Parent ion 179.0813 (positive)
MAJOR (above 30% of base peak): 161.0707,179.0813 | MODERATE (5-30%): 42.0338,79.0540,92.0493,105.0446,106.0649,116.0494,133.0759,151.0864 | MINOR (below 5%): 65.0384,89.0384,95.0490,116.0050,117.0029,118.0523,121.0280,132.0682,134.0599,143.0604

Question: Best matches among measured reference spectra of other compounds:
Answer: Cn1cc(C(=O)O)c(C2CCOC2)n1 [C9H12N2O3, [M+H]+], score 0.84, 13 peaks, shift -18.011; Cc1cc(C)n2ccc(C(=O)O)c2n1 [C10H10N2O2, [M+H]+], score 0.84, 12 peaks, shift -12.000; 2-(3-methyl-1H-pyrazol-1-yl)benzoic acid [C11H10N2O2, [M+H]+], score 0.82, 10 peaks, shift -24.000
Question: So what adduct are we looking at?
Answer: [M+H]+
Question: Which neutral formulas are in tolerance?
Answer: C9H10N2O2 (-1.1 ppm), C4H11ClN6 (+3.7 ppm)
Question: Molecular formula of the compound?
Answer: C9H10N2O2
Question: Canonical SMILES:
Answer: Nc1ncc2c(c1C(=O)O)CCC2
Question: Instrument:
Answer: Orbitrap ID-X
Question: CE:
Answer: merged NCE 20/30/60
